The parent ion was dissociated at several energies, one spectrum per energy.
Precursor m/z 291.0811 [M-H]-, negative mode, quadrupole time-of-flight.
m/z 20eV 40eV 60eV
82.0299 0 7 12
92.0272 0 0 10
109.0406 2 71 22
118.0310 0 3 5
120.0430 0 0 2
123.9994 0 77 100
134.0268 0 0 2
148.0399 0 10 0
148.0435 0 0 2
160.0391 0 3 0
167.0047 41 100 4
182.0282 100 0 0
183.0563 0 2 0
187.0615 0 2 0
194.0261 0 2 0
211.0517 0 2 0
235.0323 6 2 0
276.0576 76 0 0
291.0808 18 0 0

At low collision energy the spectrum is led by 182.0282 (C8H8NO2S-); at high energy, 123.9994 (C6H4OS-) takes over.
formula: C14H16N2O3S
smiles: Cc1noc(C)c1CNC(=O)c1ccc(S(C)=O)cc1
